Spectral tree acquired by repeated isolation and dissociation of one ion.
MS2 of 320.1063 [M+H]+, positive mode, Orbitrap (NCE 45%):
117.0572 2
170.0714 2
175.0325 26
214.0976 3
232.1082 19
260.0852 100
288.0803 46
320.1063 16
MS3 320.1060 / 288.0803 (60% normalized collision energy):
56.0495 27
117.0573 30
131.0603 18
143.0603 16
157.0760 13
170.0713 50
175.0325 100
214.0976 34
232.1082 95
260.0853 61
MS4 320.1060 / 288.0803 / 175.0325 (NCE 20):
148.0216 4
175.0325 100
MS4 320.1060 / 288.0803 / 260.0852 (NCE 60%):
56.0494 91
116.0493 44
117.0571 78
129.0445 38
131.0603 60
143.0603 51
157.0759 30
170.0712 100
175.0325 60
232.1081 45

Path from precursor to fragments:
C15H18N3O3S+, minus CH4O gives C14H14N3O2S+, minus C5H7NO2 gives C9H7N2S+
C15H18N3O3S+, minus CH4O gives C14H14N3O2S+, minus CO gives C13H14N3OS+
Formula: C15H17N3O3S
Smiles: O=C(CSc1nc(N2CCOCC2)c2ccccc2n1)OC
